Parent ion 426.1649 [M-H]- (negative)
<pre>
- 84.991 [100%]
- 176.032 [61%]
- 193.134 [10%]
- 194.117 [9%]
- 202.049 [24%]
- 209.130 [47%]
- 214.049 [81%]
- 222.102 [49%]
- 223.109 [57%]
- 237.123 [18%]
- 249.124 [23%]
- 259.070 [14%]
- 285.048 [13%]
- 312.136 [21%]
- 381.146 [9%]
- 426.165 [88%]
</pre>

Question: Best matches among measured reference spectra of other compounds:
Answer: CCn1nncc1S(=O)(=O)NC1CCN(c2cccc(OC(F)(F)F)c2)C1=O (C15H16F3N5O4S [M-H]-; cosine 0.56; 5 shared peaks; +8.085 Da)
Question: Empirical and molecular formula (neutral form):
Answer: C20H24F3N3O4
Question: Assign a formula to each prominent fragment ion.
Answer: 249.124 C13H17N2O3-, 237.123 C12H17N2O3-, 223.109 C11H15N2O3-, 214.049 C10H7F3NO-, 209.130 C11H17N2O2-, 202.049 C9H7F3NO-, 176.032 C7H5F3NO-, 84.991 CF3O-
Question: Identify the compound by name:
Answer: 3-({5-oxaspiro[3.4]octan-6-yl}methyl)-1-{2-oxo-1-[3-(trifluoromethoxy)phenyl]pyrrolidin-3-yl}urea
Question: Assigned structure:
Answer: O=C(NCC1CCC2(CCC2)O1)NC1CCN(c2cccc(OC(F)(F)F)c2)C1=O
Question: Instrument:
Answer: Bruker timsTOF Pro 2
Question: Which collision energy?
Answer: 40 eV
Question: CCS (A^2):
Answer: 203.6
